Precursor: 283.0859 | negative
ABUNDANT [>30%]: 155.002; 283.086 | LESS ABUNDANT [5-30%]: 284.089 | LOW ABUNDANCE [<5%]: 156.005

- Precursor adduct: [M-H]-
- Identify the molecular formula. C13H17ClN2O3
- What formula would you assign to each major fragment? 155.002 C6H4ClN2O-
- Structure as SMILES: n1cc(Cl)ccc1C(=O)NCC(CC(C)C)C(=O)O
- MS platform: Bruker timsTOF Pro 2
- Energy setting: stepped 20/40/60 eV
- Collision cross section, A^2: 172.4
